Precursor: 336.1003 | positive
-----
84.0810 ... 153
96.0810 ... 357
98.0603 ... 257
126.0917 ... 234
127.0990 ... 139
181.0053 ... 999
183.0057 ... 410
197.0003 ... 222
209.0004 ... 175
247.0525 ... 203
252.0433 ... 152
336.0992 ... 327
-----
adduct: [M+H]+
neutral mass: 335.0924
formula: C17H18ClNO4
groups: phenol, tertiary amine, benzene ring, morpholine, aryl chloride
smiles: O=c1cc(CN2CCOC3CCCC32)c2cc(Cl)c(O)cc2o1
instrument: Bruker timsTOF Pro 2
collision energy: 40 eV
ccs: 178.6
